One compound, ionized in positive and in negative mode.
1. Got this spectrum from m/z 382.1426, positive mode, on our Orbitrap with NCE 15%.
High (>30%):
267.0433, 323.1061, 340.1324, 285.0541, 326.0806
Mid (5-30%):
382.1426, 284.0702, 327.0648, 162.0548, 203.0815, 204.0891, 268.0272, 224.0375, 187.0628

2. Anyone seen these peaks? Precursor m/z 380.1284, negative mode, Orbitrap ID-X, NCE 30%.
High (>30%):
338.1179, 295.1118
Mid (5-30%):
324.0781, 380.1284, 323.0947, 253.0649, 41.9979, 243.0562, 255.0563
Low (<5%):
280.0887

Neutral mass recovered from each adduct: 381.1353 from 382.1426 as [M+H]+; 381.1357 from 380.1284 as [M-H]-.
1. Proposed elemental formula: C17H23N3O5S
2. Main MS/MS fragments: from the [M-H]- precursor, 338.1179 C15H20N3O4S-; 295.1118 C14H19N2O3S-; 280.0887 C13H16N2O3S-; 253.0649 C11H13N2O3S-; 41.9979 CNO-
3. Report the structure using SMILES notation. COc1ccc(-c2c(C)noc2NC(C)=O)cc1S(=O)(=O)NC(C)(C)C
4. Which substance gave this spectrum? N-{4-[3-(TERT-BUTYLSULFAMOYL)-4-METHOXYPHENYL]-3-METHYL-1,2-OXAZOL-5-YL}ACETAMIDE
